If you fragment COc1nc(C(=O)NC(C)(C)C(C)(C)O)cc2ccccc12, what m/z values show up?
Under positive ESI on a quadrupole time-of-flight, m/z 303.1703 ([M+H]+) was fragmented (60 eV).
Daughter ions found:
m/z;height;annotation
89.0390;22;
114.0348;23;C8H4N+
115.0423;301;C8H5N+
143.0373;1000;C9H5NO+
158.0611;287;C10H8NO+
